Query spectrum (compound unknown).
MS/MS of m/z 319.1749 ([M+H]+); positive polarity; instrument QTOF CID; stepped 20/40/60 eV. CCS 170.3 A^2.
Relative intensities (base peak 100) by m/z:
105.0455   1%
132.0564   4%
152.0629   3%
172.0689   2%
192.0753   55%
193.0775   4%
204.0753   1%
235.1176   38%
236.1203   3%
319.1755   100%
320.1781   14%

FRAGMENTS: 235.1176 C9H14F3N4+; 192.0753 C7H9F3N3+
FORMULA: C14H21F3N4O
RDBE: 5
GROUPS: amide; trifluoromethyl
SMILES: CCCCC(=O)N(C)Cc1nnc2n1CCCC2C(F)(F)F
